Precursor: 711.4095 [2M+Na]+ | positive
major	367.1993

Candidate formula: C20H28N2O3. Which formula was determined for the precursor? C40H56N4NaO6+. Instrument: Bruker timsTOF Pro 2. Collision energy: 20 eV. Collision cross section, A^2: 251.7.
